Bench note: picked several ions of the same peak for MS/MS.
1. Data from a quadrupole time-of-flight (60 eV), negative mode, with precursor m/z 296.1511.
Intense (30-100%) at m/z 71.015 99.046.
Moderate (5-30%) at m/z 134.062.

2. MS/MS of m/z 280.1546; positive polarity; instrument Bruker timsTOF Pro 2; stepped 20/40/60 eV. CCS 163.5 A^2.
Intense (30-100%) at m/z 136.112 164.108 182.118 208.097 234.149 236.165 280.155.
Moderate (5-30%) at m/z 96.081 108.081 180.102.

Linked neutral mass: 297.1584 from 296.1511 as [M-H]-; 297.1579 from 280.1546 as [M+H-H2O]+
What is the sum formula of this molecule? C15H23NO5. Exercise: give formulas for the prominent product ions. from the [M+H-H2O]+ precursor, 236.165 C14H22NO2+; 234.149 C14H20NO2+; 208.097 C11H14NO3+; 182.118 C10H16NO2+; 136.112 C9H14N+. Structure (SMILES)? O=C(OCC1CC1)N1CCCC(O)(C2(C(=O)O)CCC2)C1.
